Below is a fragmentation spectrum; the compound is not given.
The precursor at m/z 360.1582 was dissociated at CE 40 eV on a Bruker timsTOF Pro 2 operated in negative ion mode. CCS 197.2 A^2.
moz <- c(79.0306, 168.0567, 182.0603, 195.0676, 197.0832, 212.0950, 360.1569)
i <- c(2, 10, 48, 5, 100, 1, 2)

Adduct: [M-H]-
Formula: C19H19N7O
Smiles: Cn1cncc1C1CC1C(=O)Nc1n[nH]c2c1c(-c1ccccc1)nn2C
